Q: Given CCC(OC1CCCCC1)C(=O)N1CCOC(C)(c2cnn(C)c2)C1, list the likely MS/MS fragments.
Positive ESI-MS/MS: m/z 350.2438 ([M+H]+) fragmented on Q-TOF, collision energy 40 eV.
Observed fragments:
#;ProductMz;Relative;ion
1;186.1132;14;C9H16NO3+
2;182.1297;31;C9H16N3O+
3;168.1027;5;C9H14NO2+
4;140.1078;7;C8H14NO+
5;139.0874;7;C7H11N2O+
6;137.0953;7;C9H13O+
7;123.0925;12;C7H11N2+
8;100.0759;100;C5H10NO+
9;98.0604;7;C5H8NO+
10;83.0854;6;C6H11+
11;83.0603;5;C4H7N2+
Ion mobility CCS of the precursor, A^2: 187.9
